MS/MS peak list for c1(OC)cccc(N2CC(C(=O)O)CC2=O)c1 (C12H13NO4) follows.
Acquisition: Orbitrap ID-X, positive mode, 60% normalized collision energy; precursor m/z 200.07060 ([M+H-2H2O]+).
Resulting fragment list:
95.04858;22 <C6H7O+>
103.05384;14
115.05374;34
128.04904;21 <C9H6N+>
143.07251;89 <C10H9N+>
144.08037;100 <C10H10N+>
145.06410;18 <C10H9O+>
172.07539;56 <C11H10NO+>
